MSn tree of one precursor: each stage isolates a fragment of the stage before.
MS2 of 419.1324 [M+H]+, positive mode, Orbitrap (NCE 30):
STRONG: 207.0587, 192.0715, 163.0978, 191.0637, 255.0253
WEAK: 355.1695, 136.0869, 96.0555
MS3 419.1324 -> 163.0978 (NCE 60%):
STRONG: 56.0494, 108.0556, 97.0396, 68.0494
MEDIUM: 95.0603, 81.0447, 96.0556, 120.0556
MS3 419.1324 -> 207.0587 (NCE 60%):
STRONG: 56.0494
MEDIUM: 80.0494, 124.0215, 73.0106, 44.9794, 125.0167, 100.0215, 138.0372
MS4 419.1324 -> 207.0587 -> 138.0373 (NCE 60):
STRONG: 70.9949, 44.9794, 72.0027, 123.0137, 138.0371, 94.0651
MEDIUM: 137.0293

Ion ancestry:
C18H23N6O2S2+ -(C10H12N2O2S2)-> C8H11N4+
C18H23N6O2S2+ -(C8H12N4OS)-> C10H11N2OS+
{"formula": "C18H22N6O2S2", "smiles": "C1CN(S(=O)(=O)c2cc(-c3nc(C)cs3)n(C)c2C)CCN1c1ncccn1"}
